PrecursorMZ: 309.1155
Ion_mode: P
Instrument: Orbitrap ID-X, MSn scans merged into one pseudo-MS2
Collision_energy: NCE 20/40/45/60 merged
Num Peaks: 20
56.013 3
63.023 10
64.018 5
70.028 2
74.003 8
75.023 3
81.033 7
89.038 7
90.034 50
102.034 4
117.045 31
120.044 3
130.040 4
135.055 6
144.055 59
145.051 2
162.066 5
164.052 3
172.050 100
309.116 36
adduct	[M+H]+
formula	C14H14F2N4O2
precursor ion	C14H15F2N4O2+
fragments	172.050 C9H6N3O+, 144.055 C8H6N3+, 90.034 C6H4N+
rdbe	9
groups	amide; benzene ring; morpholine
smiles	O=C(c1ccc(-c2ncn[nH]2)cc1)N1CCOC(C(F)F)C1
